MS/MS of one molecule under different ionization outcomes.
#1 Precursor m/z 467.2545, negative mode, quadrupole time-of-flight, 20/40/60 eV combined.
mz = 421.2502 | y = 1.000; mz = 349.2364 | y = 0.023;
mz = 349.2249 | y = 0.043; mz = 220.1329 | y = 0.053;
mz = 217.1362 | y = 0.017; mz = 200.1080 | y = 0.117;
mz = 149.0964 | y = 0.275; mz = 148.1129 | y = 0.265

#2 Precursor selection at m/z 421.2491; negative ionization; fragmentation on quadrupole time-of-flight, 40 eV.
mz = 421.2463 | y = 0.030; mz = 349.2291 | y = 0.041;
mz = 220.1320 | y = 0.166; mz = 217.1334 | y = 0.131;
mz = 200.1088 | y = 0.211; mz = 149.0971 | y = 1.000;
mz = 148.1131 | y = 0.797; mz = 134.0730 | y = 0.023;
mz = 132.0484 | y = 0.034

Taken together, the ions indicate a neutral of 422.2563 from 467.2545 as [M+HCOO]-, 422.2564 from 421.2491 as [M-H]-.
Formula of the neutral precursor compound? C26H34N2O3. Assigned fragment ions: from the [M+HCOO]- precursor, 421.2502 C26H33N2O3-; 220.1329 C13H18NO2-; 200.1080 C13H14NO-; 149.0964 C10H13O-; 148.1129 C10H14N-. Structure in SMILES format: CC(Oc1cccc(C(C)(C)C)c1)C(=O)N1CCC(C(=O)NCc2ccccc2)CC1. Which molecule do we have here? N-benzyl-1-[2-(3-tert-butylphenoxy)propanoyl]piperidine-4-carboxamide.
